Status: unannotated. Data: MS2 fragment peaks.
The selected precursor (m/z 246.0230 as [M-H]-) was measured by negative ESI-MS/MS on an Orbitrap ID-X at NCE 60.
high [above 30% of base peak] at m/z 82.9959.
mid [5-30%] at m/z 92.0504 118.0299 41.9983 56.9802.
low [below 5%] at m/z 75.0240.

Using [M-H]-, the arithmetic 246.0230 + 1.0073 gives 247.0303 Da for M.
Note: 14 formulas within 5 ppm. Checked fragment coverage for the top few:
C12H9NO3S -0.2 ppm, 100%
C7H10ClN5OS +3.3 ppm, 100%
C6H10N5O2PS +4.0 ppm, 100%
Parsimony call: C12H9NO3S (-0.2 ppm, RDBE 9) beats C7H10ClN5OS, which covers the fragments equally but needs more heteroatom kinds.
How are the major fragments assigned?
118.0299 C7H4NO-, loss of C5H4O2S
92.0504 C6H6N-, loss of C6H2O3S
82.9959 C4H3S-, loss of C8H5NO3
41.9983 CNO-, loss of C11H8O2S; cyanate
Cleaved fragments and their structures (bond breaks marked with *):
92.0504 *Nc1ccc(*)cc1
82.9959 *c1cccs1
Result: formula C12H9NO3S, SMILES O=C(O)c1ccc(NC(=O)c2cccs2)cc1
